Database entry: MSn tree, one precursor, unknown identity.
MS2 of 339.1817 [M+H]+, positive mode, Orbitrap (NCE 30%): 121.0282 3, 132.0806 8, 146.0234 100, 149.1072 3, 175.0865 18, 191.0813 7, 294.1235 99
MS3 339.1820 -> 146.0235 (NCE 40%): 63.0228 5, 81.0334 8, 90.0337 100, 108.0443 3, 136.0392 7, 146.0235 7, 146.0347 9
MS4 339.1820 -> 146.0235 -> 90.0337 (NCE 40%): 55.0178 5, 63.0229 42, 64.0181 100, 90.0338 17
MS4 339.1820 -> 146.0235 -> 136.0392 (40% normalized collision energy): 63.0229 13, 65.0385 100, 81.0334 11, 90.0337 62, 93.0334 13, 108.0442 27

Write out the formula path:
C19H23N4O2+ -(C11H19N3)-> C8H4NO2+ -(C2O2)-> C6H4N+
Formula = C19H22N4O2
Smiles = CCNC(=O)c1ccc(NC(=O)N2CCCC2c2cccnc2)cc1
